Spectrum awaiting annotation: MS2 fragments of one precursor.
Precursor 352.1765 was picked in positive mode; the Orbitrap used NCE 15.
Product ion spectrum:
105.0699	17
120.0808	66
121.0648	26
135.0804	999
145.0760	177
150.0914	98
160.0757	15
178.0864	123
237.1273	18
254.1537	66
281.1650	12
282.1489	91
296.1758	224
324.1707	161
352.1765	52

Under [M+H]+, neutral M equals 352.1765 - 1.0073 = 351.1692 Da.
The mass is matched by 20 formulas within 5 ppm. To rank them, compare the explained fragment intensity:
C19H21N5O2 -0.9 ppm, 100%
C10H23FN9O2P -1.2 ppm, 91%
C11H23ClFN9O -1.7 ppm, 91%
C16H22FN5O3 -4.1 ppm, 82%
Assigned: C19H21N5O2; ppm error -0.9; rings + double bonds 12.
MS2 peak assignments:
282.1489 C18H20NO2+, loss of CH2N4
254.1537 C17H20NO+, loss of C2H2N4O
178.0864 C10H12NO2+, loss of C9H10N4
150.0914 C9H12NO+, loss of C10H10N4O
135.0804 C9H11O+, loss of C10H11N5O
The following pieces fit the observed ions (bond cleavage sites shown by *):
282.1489 *C(Cc1ccccc1)C(=O)NCCc1ccc(OC)cc1
254.1537 *c1ccc(CCNC(=O)C(*)Cc2ccccc2)cc1
178.0864 *C(=O)NCCc1ccc(OC)cc1
150.0914 *NCCc1ccc(OC)cc1
What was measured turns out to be c1cccc(CC(C(=O)NCCc2ccc(OC)cc2)n2cnnn2)c1, i.e. C19H21N5O2.
